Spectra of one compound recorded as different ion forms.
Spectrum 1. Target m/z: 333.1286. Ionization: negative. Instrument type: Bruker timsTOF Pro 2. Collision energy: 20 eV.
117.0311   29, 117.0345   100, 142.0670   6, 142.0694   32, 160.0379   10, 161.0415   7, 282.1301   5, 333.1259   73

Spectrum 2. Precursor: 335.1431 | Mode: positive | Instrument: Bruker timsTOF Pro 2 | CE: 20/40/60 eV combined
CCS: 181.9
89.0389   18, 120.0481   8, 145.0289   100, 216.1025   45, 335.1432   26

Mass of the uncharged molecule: 334.1359 from 333.1286 as [M-H]-, 334.1358 from 335.1431 as [M+H]+.
What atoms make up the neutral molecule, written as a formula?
C17H22N2O3S
Major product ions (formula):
from the [M-H]- precursor, 142.0694 C7H12NS-, 117.0345 C8H5O-
Proposed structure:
CC(C)(CNC(=O)c1cc2ccccc2o1)N1CCS(=O)CC1
Which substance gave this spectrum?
N-[2-methyl-2-(1-oxo-1lambda4-thiomorpholin-4-yl)propyl]-1-benzofuran-2-carboxamide
